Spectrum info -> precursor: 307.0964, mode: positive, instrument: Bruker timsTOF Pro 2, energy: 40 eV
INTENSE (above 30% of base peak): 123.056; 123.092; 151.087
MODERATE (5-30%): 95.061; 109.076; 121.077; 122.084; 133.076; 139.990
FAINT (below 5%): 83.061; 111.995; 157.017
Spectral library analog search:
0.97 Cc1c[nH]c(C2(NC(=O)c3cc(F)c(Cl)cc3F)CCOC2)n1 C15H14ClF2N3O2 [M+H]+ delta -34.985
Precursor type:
[M+H]+
Proposed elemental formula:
C14H15ClN4O2
Formula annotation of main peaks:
151.087 C8H11N2O+; 123.092 C7H11N2+; 123.056 C6H7N2O+; 122.084 C7H10N2+; 109.076 C6H9N2+
Double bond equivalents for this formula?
9
Structure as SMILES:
Cc1c[nH]c(C2(NC(=O)c3ccncc3Cl)CCOC2)n1
